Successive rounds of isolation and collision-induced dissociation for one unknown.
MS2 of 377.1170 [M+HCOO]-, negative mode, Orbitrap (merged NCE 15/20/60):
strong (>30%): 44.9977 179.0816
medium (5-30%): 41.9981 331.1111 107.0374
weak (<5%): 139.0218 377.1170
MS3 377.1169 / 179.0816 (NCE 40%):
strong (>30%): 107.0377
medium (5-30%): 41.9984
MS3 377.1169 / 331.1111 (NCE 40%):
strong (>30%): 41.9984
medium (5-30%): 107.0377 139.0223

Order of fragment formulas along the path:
C18H21N2O5S-, minus C9H10O3S gives C9H11N2O2-
C18H21N2O5S-, minus CH2O2 gives C17H19N2O3S-
Question: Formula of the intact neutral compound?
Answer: C17H20N2O3S
Question: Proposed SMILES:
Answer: CCOc1ccc(NC(=O)NCCc2ccc(C(C)=O)s2)cc1
